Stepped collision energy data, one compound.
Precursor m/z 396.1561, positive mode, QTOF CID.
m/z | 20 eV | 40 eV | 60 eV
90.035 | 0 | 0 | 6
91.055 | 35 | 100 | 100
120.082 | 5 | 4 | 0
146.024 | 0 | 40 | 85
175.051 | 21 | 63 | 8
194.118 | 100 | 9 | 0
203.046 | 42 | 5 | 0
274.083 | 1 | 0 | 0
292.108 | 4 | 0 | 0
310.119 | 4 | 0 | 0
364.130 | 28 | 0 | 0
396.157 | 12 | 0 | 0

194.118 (C11H16NO2+) is most intense at low collision energy but is overtaken by 91.055 (C7H7+) at high collision energy.
Adduct	[M+H]+
Fragments	364.130 C20H18N3O4+, 203.046 C10H7N2O3+, 194.118 C11H16NO2+, 175.051 C9H7N2O2+, 146.024 C8H4NO2+, 91.055 C7H7+
Formula	C21H21N3O5
Smiles	COC(=O)CCN(Cc1ccccc1)C(=O)Cn1c(=O)[nH]c2ccccc2c1=O
